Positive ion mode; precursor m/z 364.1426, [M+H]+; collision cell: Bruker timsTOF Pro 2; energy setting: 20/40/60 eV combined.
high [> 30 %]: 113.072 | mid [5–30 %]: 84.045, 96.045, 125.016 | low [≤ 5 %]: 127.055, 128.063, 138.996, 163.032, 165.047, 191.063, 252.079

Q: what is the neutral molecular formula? C18H22ClN3O3
Any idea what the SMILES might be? Cc1cc(CNC(=O)NCC2(c3ccc(Cl)cc3)CCOCC2)no1
